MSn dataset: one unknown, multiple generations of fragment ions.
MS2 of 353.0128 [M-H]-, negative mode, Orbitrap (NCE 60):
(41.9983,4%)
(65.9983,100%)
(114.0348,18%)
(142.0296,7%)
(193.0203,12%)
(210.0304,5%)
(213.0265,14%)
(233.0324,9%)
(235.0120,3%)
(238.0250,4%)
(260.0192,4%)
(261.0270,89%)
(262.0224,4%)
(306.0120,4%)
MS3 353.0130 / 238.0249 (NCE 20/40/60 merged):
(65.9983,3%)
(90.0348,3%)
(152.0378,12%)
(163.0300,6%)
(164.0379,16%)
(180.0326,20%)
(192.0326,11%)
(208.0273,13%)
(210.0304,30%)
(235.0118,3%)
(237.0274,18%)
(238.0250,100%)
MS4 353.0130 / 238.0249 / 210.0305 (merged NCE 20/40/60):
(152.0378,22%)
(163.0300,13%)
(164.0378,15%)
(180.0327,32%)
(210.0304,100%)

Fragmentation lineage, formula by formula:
C13H4F3N4O5-, minus CF3NO2 gives C12H4N3O3-, minus CO gives C11H4N3O2-
{"formula": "C13H5F3N4O5", "smiles": "N#Cc1c(C(F)(F)F)c([N+](=O)[O-])c(-c2cccc([N+](=O)[O-])c2)[nH]c1=O", "name": "SynuClean-D"}
